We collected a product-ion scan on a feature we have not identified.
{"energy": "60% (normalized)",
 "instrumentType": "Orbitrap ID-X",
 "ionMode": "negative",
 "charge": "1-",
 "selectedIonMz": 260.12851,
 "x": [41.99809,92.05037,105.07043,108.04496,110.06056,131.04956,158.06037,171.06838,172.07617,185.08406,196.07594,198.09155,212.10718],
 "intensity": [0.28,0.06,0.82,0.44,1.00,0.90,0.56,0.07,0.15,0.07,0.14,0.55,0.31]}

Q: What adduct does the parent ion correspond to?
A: [M-H]-
Q: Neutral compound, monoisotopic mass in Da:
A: 261.1365
Q: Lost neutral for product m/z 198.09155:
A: C2H6O2
Q: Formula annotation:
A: C15H19NO3
Q: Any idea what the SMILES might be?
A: Cc1cccc(C(=O)N2CCCCC2C(=O)O)c1C
Q: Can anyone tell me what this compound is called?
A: 1-(2,3-DIMETHYLBENZOYL)PIPERIDINE-2-CARBOXYLIC ACID
